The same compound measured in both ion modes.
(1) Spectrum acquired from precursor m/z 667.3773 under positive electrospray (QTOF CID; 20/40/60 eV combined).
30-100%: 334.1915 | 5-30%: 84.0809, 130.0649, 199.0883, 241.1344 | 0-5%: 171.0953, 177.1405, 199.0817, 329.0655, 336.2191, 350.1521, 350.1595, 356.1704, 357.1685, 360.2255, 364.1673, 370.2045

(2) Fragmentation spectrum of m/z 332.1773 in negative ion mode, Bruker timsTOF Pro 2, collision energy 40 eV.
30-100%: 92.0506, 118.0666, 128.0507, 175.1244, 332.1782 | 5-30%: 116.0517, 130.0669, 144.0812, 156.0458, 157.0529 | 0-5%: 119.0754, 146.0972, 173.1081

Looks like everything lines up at 333.1850 from 667.3773 as [2M+H]+; 333.1846 from 332.1773 as [M-H]- neutral.
- Elemental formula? C21H23N3O
- Write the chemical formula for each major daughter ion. from the [2M+H]+ precursor, 334.1915 C21H24N3O+; 241.1344 C15H17N2O+; 199.0883 C12H11N2O+; 130.0649 C9H8N+; 84.0809 C5H10N+
- Structure, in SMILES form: O=C(Cc1c[nH]c2ccccc12)N1CCC(Nc2ccccc2)CC1
